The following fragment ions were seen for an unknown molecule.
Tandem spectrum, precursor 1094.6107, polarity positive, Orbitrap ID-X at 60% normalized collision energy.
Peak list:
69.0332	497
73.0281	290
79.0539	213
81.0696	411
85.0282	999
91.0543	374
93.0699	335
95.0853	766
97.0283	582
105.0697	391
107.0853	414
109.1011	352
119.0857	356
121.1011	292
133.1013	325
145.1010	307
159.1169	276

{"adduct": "[M+NH4]+", "neutral_mass": "1076.5767", "precursor_ion": "C53H92NO22+", "fragments": "97.0283 C5H5O2+; 85.0282 C4H5O2+; 81.0696 C6H9+; 73.0281 C3H5O2+; 69.0332 C4H5O+", "formula": "C53H88O22", "rdbe": "10", "class": "Lipids and lipid-like molecules > Prenol lipids > Terpene glycosides", "np_class": "Terpenoids; Triterpenoids; Oleanane triterpenoids", "groups": "alcohol, glycoside", "smiles": "CC1(C)CCC2(COC3OC(CO)C(O)C(O)C3O)C(O)CC3(C)C(=CCC4C5(C)CCC(OC6OC(COC7OC(COC8OCC(O)C(O)C8O)C(O)C(O)C7O)C(O)C(O)C6O)C(C)(C)C5CCC43C)C2C1", "reported_from": "Gymnema sylvestre"}
